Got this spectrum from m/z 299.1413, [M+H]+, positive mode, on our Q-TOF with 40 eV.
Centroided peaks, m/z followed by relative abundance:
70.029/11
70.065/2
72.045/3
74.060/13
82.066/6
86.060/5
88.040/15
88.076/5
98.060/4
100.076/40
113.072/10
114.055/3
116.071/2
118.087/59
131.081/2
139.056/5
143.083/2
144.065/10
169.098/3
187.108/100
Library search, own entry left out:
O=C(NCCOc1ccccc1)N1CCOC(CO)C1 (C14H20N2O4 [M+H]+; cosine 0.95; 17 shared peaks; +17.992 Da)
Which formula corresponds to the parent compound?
C14H19FN2O4
Assigned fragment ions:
187.108 C8H15N2O3+; 118.087 C5H12NO2+; 100.076 C5H10NO+; 88.040 C3H6NO2+; 74.060 C3H8NO+
Diagnostic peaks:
100.076 = methylene-morpholinium
Which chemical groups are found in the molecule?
alcohol, urea, benzene ring, morpholine, aryl fluoride
Propose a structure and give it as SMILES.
O=C(NCCOc1cccc(F)c1)N1CCOC(CO)C1
